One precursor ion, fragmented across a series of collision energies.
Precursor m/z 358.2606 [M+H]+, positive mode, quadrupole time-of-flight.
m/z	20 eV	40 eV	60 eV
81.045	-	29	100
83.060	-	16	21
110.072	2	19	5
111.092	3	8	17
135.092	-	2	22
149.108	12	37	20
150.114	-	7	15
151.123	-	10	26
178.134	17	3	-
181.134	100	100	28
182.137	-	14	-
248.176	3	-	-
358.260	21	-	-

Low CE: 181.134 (C10H17N2O+) most intense. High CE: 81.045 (C4H5N2+) most intense.
Q: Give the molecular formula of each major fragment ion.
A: 181.134 C10H17N2O+, 178.134 C10H16N3+, 151.123 C9H15N2+, 150.114 C9H14N2+, 149.108 C9H13N2+, 135.092 C8H11N2+, 111.092 C6H11N2+, 110.072 C5H8N3+
Q: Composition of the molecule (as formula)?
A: C20H31N5O
Q: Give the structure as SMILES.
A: Cc1nn(C)c(C)c1C1OCCC1CNCc1ccnn1C1CCCC1
Q: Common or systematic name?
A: [(1-cyclopentyl-1H-pyrazol-5-yl)methyl]({[(2S,3R)-2-(1,3,5-trimethyl-1H-pyrazol-4-yl)oxolan-3-yl]methyl})amine
